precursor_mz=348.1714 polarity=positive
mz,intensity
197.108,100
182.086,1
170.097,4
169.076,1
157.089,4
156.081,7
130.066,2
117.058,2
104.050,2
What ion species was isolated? [M+H]+. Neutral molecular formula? C21H21N3O2. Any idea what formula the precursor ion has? C21H22N3O2+. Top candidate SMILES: CNC(=O)c1ccccc1OCc1nn(-c2ccccc2)c2c1CCC2. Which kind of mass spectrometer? Bruker timsTOF Pro 2. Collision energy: 40 eV.
